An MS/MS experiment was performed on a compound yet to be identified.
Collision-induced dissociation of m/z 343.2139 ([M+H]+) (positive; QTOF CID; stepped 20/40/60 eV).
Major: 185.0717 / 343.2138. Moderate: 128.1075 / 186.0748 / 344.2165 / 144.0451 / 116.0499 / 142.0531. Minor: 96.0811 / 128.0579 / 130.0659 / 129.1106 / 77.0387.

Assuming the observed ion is [M+H]+, M is 343.2139 - 1.0073 = 342.2066 Da.
Formula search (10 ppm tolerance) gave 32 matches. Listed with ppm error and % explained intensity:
C10H28FN8O2P +2.7 ppm, 77%
C19H26N4O2 +3.1 ppm, 85%
C9H24F2N10O2 +4.2 ppm, 71%
C14H27ClN8 +5.6 ppm, 63%
C12H31FN6S2 +8.9 ppm, 55%
The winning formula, C19H26N4O2, shows a +3.1 ppm deviation and RDBE 9.
Product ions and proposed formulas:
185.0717 C11H9N2O+, loss of C8H18N2O
142.0531 C9H6N2+, loss of C10H21N2O2
128.1075 C7H14NO+, loss of C12H13N3O
96.0811 C6H10N+, loss of C13H17N3O2
Observed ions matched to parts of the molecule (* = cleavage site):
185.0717 *C(=O)c1cn(C)nc1-c1ccccc1
142.0531 *c1cn(*)nc1-c1ccccc1
128.1075 *CC1CC(OC)CN1C
96.0811 *CC1CC(*)CN1C
Everything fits COC1CC(CN(C)C(=O)c2cn(C)nc2-c2ccccc2)N(C)C1, a C19H26N4O2 molecule.
